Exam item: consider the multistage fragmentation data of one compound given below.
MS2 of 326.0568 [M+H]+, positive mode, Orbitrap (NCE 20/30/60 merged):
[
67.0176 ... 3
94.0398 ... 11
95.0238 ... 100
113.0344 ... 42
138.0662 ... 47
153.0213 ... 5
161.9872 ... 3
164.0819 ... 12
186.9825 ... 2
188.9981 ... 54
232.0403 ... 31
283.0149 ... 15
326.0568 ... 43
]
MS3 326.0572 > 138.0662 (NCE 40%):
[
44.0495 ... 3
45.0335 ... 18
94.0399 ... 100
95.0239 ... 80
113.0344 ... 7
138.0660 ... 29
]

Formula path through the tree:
C13H14Cl2N5O+ -(C7H6Cl2N2)-> C6H8N3O+
{"formula": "C13H13Cl2N5O", "smiles": "O=C(c1ccn[nH]1)N1CCN(c2ncc(Cl)cc2Cl)CC1"}
